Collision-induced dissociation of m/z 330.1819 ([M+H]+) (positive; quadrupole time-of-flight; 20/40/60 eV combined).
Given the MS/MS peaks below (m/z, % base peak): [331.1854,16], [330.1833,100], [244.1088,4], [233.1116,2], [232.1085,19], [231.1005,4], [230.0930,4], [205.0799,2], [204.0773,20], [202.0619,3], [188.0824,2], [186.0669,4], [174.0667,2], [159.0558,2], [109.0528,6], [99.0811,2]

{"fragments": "244.1088 C13H14N3O2+, 232.1085 C12H14N3O2+, 204.0773 C10H10N3O2+, 186.0669 C10H8N3O+, 109.0528 C6H7NO+", "formula": "C18H23N3O3", "rdbe": "9", "smiles": "c1cc(OCC2CCOCC2)ccc1Nc1nccn(CC)c1=O"}
